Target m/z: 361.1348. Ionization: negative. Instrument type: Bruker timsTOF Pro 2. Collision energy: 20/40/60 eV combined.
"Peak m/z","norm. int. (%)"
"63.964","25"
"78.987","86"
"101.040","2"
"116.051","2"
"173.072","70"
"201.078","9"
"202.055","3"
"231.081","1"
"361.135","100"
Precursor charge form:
[M+Cl]-
Formula:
C16H26N2O3S
Assigned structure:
CCc1cccc(NC(=O)CN(CCS(C)(=O)=O)C(C)C)c1
Identify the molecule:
N-(3-ethylphenyl)-2-[(2-methanesulfonylethyl)(propan-2-yl)amino]acetamide
